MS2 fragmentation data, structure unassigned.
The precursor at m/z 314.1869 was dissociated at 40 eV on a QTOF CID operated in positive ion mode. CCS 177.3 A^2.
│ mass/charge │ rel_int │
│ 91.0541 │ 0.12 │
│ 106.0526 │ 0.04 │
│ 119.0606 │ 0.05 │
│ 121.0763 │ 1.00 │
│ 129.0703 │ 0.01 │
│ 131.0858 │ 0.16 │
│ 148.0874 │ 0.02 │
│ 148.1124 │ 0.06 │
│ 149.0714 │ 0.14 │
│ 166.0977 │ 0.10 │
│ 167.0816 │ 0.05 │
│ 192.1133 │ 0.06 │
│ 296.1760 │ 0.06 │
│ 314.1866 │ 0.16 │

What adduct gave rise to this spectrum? [M+H]+. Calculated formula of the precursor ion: C18H24N3O2+. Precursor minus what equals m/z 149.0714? C10H15NO. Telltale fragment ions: 91.0541 = benzyl/tropylium. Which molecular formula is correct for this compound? C18H23N3O2. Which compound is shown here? N-(3-hydroxy-4-phenylbutan-2-yl)-5H,6H,7H,8H-imidazo[1,2-a]pyridine-7-carboxamide. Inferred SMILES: CC(NC(=O)C1CCn2ccnc2C1)C(O)Cc1ccccc1.
